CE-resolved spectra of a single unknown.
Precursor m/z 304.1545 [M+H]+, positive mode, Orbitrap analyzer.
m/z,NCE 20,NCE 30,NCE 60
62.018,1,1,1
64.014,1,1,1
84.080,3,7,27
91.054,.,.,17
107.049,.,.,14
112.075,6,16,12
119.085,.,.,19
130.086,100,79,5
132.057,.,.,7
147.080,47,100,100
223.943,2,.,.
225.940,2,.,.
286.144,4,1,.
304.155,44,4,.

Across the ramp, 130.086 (C6H12NO2+) is the base peak at the low end and 147.080 (C10H11O+) at the high end.
Which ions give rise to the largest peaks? 147.080 C10H11O+, 130.086 C6H12NO2+, 119.085 C9H11+, 112.075 C6H10NO+, 107.049 C7H7O+, 91.054 C7H7+, 84.080 C5H10N+
State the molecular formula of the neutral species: C17H21NO4
Report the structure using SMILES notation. O=C(O)C1CCCN(C(=O)C2CCCc3c(O)cccc32)C1
